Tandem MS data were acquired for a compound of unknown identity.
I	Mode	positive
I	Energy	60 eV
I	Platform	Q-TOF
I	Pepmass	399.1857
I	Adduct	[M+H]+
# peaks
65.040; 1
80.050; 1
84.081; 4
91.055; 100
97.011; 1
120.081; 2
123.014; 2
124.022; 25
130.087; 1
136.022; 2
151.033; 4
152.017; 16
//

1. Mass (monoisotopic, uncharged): 398.1776
2. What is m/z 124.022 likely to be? C6H6NS+
3. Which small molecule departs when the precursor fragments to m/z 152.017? C14H21N3O
4. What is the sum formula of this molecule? C21H26N4O2S
5. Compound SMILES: CC1C(=O)NCCCN1C(=O)C1CN(Cc2ccccc2)CC1c1nccs1
